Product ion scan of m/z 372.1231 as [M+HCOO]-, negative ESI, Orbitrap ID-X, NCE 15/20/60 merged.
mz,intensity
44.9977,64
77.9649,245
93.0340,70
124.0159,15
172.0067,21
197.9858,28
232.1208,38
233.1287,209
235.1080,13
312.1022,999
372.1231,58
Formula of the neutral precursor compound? C14H21N3O4S. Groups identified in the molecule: amide; methoxy; tertiary amine; sulfonamide; benzene ring; piperidine. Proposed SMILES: C1(NC(=O)c2cc(S(N)(=O)=O)ccc2OC)CCN(C)CC1.
